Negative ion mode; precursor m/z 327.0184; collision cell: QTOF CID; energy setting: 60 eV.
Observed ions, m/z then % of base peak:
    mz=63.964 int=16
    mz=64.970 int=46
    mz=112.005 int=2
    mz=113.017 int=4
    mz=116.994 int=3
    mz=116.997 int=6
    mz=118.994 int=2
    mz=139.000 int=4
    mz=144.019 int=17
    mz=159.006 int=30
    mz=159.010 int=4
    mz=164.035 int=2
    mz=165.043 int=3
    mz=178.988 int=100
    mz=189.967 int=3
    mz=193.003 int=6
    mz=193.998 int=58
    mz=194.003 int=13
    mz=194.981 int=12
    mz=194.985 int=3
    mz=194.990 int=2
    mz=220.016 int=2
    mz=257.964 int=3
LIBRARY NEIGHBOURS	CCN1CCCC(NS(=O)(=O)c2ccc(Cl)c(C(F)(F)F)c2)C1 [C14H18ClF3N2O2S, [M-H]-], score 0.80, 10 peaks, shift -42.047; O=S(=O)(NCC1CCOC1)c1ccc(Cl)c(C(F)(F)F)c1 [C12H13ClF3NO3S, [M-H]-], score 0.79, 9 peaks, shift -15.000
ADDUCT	[M-H]-
FORMULA	C11H12ClF3N2O2S
PRECURSOR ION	C11H11ClF3N2O2S-
FRAGMENTS	178.988 C7H3ClF3-; 144.019 C7H3F3-; 64.970 HO2S-; 63.964 O2S-
SMILES	c1(Cl)ccc(S(=O)(=O)NC2CCNC2)cc1C(F)(F)F
